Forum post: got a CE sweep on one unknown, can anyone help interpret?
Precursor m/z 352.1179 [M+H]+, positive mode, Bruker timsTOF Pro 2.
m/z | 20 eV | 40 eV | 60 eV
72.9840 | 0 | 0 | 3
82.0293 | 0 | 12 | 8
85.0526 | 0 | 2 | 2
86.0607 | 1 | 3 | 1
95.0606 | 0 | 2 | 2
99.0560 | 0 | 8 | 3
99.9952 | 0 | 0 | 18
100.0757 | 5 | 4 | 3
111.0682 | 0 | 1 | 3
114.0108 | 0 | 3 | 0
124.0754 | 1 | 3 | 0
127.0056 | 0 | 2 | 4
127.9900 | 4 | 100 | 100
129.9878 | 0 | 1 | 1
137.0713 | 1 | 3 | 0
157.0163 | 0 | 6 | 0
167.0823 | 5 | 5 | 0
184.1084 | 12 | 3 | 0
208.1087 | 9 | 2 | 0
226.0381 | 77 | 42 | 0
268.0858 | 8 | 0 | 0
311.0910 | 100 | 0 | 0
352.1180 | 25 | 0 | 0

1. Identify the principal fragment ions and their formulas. 226.0381 C9H9ClN3O2+, 184.1084 C8H14N3O2+, 127.9900 C5H3ClNO+, 99.9952 C4H3ClN+, 82.0293 C4H4NO+
2. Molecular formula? C15H18ClN5O3
3. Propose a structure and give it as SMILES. Cc1noc(C2COCCN2C2CN(C(=O)c3cc(Cl)c[nH]3)C2)n1
